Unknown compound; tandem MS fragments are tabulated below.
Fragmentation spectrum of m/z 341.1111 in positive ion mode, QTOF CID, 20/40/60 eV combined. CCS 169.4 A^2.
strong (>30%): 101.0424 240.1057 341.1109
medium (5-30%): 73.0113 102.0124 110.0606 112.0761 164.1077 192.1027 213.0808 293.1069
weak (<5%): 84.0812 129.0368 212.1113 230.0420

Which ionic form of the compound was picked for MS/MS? [M+H]+
What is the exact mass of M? 340.1028
What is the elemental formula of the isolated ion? C14H21N4O2S2+
For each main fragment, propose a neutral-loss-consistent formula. 240.1057 C12H18NO2S+, 213.0808 C8H13N4OS+, 112.0761 C6H10NO+, 101.0424 C5H9S+, 73.0113 C3H5S+
Determine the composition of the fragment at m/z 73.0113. C3H5S+
Going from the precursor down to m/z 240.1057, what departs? C2H3N3S
What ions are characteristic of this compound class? 84.0812 = tetrahydropyridinium (piperidine type)
Best-fit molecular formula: C14H20N4O2S2
Rings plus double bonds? 7
What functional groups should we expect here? amide, thioether, piperidine
Deduced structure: CSC1(C(=O)N2CCC(C(=O)Nc3nncs3)CC2)CCC1
